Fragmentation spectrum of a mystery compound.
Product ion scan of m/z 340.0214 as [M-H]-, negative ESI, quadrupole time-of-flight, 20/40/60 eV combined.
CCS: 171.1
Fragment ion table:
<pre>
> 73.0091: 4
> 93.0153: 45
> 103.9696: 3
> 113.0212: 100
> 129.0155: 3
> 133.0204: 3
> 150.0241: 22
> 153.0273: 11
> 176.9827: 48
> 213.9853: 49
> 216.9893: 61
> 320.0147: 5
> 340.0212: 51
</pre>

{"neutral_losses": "FH (hydrogen fluoride) to 320.0147", "formula": "C13H9F2N3O4S", "groups": "sulfonamide; benzene ring; furan; aryl fluoride", "smiles": "Cc1occc1-c1nnc(NS(=O)(=O)c2cc(F)ccc2F)o1"}
